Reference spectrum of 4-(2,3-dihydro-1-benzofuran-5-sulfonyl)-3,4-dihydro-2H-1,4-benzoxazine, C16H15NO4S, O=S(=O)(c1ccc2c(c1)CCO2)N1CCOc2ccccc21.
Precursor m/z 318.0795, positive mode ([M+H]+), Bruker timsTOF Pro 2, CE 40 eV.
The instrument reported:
# Moderate, 5-30%
105.0332 [C7H5O+] / 105.0589 [C7H7N+] / 132.0454 [C8H6NO+] / 134.0648 / 217.0684 / 240.1049
# Major, 30-100%
106.0291 [C6H4NO+] / 106.0664 [C7H8N+] / 120.0445 [C7H6NO+] / 135.0687 [C8H9NO+]
CCS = 239.6
